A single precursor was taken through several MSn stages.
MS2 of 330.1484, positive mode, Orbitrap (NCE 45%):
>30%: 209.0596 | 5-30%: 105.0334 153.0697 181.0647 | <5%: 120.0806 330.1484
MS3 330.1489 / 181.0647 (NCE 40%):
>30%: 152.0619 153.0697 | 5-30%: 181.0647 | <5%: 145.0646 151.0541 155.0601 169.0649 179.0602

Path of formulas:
C22H20NO2+, minus C9H11NO gives C13H9O+
Adduct: [M+H]+
Formula: C22H19NO2
Smiles: c1(NC(=O)c2ccc(C(=O)c3ccccc3)cc2)ccccc1CC
Name: 4-benzoyl-N-(2-ethylphenyl)benzamide
